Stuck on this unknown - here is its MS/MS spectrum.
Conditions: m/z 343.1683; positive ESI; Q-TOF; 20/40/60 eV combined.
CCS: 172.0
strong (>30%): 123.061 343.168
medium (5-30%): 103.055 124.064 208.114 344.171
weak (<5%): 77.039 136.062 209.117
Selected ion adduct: [M+H]+. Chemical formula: C17H19FN6O. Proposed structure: Cc1cc(F)ccc1CN(C)C(=O)CCn1cnc2c(N)ncnc21. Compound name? 3-(6-amino-9H-purin-9-yl)-N-[(4-fluoro-2-methylphenyl)methyl]-N-methylpropanamide.
